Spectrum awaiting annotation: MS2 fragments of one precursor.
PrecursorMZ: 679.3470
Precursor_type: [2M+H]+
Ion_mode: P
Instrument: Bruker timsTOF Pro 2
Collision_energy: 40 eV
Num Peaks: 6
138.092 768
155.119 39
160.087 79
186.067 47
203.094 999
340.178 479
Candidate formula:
C18H21N5O2
What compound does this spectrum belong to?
rac-1-[(3aR,7aS)-2-oxo-octahydro-1H-indol-3a-yl]-3-(1-phenyl-1H-pyrazol-4-yl)urea
Structure, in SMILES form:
O=C1CC2(NC(=O)Nc3cnn(-c4ccccc4)c3)CCCCC2N1
